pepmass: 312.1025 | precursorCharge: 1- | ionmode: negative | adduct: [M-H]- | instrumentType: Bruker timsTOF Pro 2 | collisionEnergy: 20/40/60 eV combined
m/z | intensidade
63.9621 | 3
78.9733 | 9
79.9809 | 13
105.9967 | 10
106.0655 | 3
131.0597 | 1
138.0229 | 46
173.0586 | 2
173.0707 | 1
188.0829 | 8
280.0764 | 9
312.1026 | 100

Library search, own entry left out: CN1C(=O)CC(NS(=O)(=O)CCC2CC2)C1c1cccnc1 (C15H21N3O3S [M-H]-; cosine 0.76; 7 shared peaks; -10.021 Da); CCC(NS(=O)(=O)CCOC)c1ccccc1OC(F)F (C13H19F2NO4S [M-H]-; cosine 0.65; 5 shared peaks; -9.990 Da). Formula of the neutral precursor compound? C13H19N3O4S. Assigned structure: O=S(=O)(CCOC)NC1CC(=O)N(C)C1c1cccnc1.
